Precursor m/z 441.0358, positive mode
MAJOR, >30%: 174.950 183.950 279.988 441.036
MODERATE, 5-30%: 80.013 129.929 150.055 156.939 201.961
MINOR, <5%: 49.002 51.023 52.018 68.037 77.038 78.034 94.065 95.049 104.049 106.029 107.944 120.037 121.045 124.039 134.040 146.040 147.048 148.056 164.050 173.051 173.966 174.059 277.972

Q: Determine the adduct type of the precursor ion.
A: [M+H]+
Q: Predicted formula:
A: C20H14BrFN4O2
Q: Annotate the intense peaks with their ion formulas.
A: 150.055 C8H8NO2+; 106.029 C6H4NO+; 104.049 C7H6N+
Q: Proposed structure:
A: Fc1ccc(-c2nc3cnc(Br)cn3c2Nc2ccc3c(c2)OCCO3)cc1
Q: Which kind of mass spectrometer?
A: Orbitrap ID-X, MSn scans merged into one pseudo-MS2
Q: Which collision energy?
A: stepped or merged NCE 20/40/45/60
